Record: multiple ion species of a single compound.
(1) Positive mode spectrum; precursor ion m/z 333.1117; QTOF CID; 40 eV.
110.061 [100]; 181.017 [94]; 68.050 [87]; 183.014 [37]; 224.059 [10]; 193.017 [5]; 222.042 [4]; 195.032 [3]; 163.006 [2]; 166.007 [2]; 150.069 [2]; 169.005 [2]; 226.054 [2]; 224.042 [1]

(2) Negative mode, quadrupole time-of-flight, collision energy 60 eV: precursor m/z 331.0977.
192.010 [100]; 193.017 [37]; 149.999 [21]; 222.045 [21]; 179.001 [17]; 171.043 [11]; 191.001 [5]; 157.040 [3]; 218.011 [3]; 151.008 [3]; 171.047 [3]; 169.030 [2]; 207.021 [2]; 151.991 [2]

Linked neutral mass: 332.1044 from 333.1117 as [M+H]+, 332.1050 from 331.0977 as [M-H]-
Give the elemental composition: C16H17ClN4O2
Major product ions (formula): from the [M-H]- precursor, 222.045 C10H9ClN3O-, 193.017 C9H6ClN2O-, 191.001 C9H4ClN2O-, 179.001 C8H4ClN2O-, 149.999 C7H3ClN2-
2D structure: Cc1noc(C)c1CN(C)Cc1nc2ccc(Cl)cc2c(=O)[nH]1
